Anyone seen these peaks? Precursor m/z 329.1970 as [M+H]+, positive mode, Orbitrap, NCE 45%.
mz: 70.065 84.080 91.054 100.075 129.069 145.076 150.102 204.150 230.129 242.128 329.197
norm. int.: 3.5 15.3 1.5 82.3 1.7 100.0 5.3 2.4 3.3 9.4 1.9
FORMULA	C18H24N4O2
GROUPS	amide; tertiary amine; benzene ring; morpholine; pyrrolidine; imidazole
SMILES	O=C(Cn1c(CN2CCOCC2)nc2ccccc21)N1CCCC1
